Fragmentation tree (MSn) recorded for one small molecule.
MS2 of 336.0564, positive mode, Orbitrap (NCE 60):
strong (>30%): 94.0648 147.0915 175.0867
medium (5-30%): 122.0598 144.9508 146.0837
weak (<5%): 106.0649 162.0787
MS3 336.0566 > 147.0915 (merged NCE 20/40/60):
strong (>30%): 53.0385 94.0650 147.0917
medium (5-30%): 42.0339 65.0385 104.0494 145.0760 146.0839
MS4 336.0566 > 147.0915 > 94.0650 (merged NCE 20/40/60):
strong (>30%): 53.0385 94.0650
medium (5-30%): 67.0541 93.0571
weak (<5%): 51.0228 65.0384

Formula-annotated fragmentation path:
C15H15ClN3O2S+ -(C6H4ClNO2S)-> C9H11N2+ -(C3H3N)-> C6H8N+
Q: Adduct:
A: [M+H]+
Q: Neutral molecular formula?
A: C15H14ClN3O2S
Q: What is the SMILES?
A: c1(-c2ccco2)cn(C)c(CCNC(=O)c2ccc(Cl)s2)n1
